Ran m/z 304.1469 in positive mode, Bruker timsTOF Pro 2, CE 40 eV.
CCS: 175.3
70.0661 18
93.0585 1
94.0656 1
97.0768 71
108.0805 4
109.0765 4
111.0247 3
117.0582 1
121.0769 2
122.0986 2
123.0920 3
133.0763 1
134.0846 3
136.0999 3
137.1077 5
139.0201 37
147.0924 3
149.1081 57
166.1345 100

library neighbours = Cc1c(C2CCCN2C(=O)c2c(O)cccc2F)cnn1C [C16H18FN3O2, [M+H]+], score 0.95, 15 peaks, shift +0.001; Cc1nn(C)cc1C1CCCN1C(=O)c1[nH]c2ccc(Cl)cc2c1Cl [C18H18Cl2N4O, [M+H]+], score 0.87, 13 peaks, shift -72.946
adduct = [M+H]+
candidate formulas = C15H23ClFNO2 (-1.7 ppm), C16H18FN3O2 (+4.3 ppm), C19H17N3O (+8.1 ppm); 28 CHNOPSFCl formulas within 10 ppm
formula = C16H18FN3O2
precursor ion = C16H19FN3O2+
fragments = 139.0201 C7H4FO2+; 137.1077 C8H13N2+; 108.0805 C7H10N+; 97.0768 C5H9N2+; 70.0661 C4H8N+
diagnostic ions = 70.0661 = pyrrolinium (proline/pyrrolidine immonium)
name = 2-[2-(1,5-dimethyl-1H-pyrazol-4-yl)pyrrolidine-1-carbonyl]-4-fluorophenol
smiles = c1cc(F)cc(C(=O)N2CCCC2c2cnn(C)c2C)c1O
